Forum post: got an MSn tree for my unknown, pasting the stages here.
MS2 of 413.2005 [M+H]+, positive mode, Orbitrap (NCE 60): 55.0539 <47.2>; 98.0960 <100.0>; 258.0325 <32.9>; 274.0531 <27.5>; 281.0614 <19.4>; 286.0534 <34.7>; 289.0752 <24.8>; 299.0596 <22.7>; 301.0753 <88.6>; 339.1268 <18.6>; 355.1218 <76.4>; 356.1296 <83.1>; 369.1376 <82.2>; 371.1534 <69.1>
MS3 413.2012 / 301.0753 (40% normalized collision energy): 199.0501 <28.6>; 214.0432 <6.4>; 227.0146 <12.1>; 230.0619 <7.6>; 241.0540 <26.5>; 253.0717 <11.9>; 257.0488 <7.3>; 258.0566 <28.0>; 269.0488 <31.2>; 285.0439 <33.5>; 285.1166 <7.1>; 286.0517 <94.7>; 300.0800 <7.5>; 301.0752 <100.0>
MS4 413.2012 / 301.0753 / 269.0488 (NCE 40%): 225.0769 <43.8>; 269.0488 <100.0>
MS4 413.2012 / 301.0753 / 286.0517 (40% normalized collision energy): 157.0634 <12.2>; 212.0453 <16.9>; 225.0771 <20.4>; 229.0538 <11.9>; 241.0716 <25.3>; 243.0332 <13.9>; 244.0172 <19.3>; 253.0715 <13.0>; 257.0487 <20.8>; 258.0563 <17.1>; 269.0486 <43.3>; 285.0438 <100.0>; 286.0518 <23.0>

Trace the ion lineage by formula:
C22H29N4O2S+, minus C8H16 gives C14H13N4O2S+, minus CH4O gives C13H9N4OS+
C22H29N4O2S+, minus C8H16 gives C14H13N4O2S+, minus CH3 gives C13H10N4O2S+
FORMULA: C22H28N4O2S
SMILES: CCCOc1ccc(-c2nc(SC)nc(N3CCC(C)CC3)c2C#N)cc1OC
